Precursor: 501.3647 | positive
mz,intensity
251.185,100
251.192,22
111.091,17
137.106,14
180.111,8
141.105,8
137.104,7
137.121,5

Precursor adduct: [2M+H]+
Q: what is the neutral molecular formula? C13H22N4O
How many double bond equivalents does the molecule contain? 5
Give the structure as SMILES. N(C(=O)N1CCCC1)C(C)c1c(C)nn(C)c1C
Instrument: Bruker timsTOF Pro 2
CE: stepped 20/40/60 eV
